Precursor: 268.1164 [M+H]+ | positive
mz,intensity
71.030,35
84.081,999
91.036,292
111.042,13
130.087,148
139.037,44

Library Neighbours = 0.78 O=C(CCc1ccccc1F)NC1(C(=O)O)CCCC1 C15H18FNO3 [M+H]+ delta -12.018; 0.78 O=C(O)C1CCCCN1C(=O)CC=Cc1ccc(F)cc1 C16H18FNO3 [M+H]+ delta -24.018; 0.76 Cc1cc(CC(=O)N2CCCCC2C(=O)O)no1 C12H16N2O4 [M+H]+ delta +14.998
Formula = C11H16F3NO3
Fragments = 139.037 C5H6F3O+, 130.087 C6H12NO2+, 91.036 C4H5F2+, 84.081 C5H10N+, 71.030 C4H4F+
Rdbe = 3
Smiles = CC(CC(=O)N1CCCCC1C(=O)O)C(F)(F)F
Instrument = Bruker timsTOF Pro 2
Collision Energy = 40 eV
